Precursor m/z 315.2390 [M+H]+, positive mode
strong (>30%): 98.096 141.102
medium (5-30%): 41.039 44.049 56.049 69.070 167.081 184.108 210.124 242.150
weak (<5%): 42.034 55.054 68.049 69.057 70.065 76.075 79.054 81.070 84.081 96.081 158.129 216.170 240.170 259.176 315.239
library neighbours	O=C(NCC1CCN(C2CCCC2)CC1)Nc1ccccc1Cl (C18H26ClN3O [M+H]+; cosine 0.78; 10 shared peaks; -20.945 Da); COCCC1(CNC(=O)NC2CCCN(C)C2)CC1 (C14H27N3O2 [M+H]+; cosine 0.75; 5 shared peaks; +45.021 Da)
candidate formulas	C15H30N4O3 (-0.2 ppm)
formula	C15H30N4O3
precursor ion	C15H31N4O3+
smiles	COCCNC(=O)NCC1CCN(C(=O)NC(C)(C)C)CC1
instrument	Orbitrap ID-X, MSn scans merged into one pseudo-MS2
collision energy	stepped or merged NCE 20/30/40/60
